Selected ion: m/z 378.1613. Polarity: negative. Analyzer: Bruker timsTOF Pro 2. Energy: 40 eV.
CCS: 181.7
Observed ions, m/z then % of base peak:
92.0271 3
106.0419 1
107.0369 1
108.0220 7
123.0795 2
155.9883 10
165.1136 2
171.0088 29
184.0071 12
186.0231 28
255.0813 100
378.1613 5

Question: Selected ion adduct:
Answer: [M-H]-
Question: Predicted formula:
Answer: C17H25N5O3S
Question: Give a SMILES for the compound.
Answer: C1CN(Cc2n[nH]c(C(C)C)n2)CCN1S(=O)(=O)c1ccc(OC)cc1
